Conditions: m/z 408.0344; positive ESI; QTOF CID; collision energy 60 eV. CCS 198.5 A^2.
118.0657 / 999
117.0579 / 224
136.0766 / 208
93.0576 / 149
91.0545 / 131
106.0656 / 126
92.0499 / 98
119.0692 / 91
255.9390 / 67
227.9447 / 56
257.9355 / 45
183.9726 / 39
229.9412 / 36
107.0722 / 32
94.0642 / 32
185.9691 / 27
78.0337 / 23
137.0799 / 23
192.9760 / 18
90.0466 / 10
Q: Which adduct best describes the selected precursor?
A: [M+H]+
Q: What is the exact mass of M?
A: 407.0262
Q: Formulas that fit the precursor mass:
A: C14H8ClF2N9S (-2.1 ppm), C18H15Cl2N3O2S (+2.3 ppm), C10H11Cl2F4N7O2 (-4.0 ppm), C17H10FNO10 (-4.3 ppm), C13H13Cl2F2N7S (-6.6 ppm); 236 CHNOPSFCl formulas within 10 ppm
Q: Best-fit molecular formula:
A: C18H15Cl2N3O2S
Q: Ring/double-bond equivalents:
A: 12
Q: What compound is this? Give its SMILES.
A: O=C(NC(CO)Cc1ccccn1)c1csc(-c2ccc(Cl)c(Cl)c2)n1
Q: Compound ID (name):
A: 2-(3,4-dichlorophenyl)-N-[1-hydroxy-3-(pyridin-2-yl)propan-2-yl]-1,3-thiazole-4-carboxamide
